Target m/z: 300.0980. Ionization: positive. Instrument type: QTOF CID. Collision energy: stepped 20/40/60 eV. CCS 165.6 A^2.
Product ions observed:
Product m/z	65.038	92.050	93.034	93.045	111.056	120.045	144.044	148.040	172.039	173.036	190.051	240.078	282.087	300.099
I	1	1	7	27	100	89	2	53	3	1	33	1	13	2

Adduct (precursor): [M+H]+. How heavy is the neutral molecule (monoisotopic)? 299.0906. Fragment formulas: 282.087 C15H12N3O3+, 190.051 C10H8NO3+, 172.039 C10H6NO2+, 148.040 C8H6NO2+, 120.045 C7H6NO+, 111.056 C5H7N2O+, 93.045 C5H5N2+, 93.034 C6H5O+. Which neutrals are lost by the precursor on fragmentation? H2O (water) to 282.087. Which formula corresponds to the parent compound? C15H13N3O4. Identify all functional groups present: amide; lactam; phenol; benzene ring; pyridine. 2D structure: c1(O)ncccc1NC(=O)CC1Oc2ccccc2NC1=O. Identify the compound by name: N-(2-hydroxypyridin-3-yl)-2-(3-oxo-3,4-dihydro-2H-1,4-benzoxazin-2-yl)acetamide.
